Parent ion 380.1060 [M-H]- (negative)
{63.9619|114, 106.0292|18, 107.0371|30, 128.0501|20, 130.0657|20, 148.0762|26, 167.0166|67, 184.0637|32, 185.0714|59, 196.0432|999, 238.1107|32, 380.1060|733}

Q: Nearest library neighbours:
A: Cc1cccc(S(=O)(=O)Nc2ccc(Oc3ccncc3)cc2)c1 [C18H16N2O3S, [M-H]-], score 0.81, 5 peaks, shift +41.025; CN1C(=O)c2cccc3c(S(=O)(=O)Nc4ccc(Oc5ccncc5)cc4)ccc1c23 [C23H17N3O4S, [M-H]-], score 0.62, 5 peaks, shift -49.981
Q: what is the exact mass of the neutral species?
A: 381.1147
Q: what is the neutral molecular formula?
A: C20H19N3O3S
Q: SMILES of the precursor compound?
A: O=S(=O)(Nc1ccc(Oc2cccnc2)cc1)c1ccc2c(c1)CNCC2
Q: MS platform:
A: Orbitrap ID-X
Q: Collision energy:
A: merged NCE 20/60
